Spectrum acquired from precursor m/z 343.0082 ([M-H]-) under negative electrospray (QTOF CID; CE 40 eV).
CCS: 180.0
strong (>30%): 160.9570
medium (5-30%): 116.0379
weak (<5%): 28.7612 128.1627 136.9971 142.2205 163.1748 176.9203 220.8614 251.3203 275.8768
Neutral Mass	344.0153
Precursor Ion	C14H13Cl2N2O2S-
Fragments	160.9570 C6H3Cl2O-
Formula	C14H14Cl2N2O2S
Rdbe	8
Groups	amide, benzene ring, thiazole, aryl chloride
Smiles	Cc1nc(CNC(=O)C(C)Oc2cccc(Cl)c2Cl)cs1
